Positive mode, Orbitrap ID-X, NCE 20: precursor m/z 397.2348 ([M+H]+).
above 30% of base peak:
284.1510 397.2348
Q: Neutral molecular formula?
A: C21H28N6O2
Q: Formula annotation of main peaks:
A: 284.1510 C15H18N5O+
Q: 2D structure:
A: N1(C(=O)CN2CCN(C(=O)c3ccc4c(NC)ncnc4c3)CC2)CCCCC1
